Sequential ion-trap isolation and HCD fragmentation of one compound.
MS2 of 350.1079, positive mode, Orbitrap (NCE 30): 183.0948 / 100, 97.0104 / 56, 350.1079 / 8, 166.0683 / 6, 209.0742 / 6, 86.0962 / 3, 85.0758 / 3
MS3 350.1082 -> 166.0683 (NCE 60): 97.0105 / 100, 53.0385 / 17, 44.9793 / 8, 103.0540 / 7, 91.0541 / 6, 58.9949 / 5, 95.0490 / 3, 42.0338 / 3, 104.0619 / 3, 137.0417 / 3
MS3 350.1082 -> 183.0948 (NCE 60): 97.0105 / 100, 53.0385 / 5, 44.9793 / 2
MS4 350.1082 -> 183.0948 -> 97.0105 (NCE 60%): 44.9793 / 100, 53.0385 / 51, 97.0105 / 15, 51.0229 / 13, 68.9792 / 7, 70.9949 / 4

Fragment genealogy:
C17H21ClN3OS+ -(C8H9ClN2O)-> C9H12NS+
C17H21ClN3OS+ -(C8H6ClNO)-> C9H15N2S+ -(C4H10N2)-> C5H5S+
Adduct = [M+H]+
Formula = C17H20ClN3OS
Smiles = O=C(NCc1ccc(Cl)cc1)NC1CCN(Cc2ccsc2)C1
Name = 1-[(4-chlorophenyl)methyl]-3-{1-[(thiophen-3-yl)methyl]pyrrolidin-3-yl}urea
